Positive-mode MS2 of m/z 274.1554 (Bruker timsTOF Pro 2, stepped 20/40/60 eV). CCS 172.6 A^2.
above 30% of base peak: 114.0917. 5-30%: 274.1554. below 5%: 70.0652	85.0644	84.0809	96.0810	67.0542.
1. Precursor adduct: [M+H]+
2. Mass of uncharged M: 273.1477
3. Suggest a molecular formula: C15H19N3O2
4. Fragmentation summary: 114.0917 C6H12NO+
5. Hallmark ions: 70.0652 = pyrrolinium (proline/pyrrolidine immonium)
6. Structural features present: amide; alcohol; tertiary amine; nitrile; benzene ring; pyrrolidine
7. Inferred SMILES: N#Cc1ccc(NC(=O)CCN2CCCC2CO)cc1
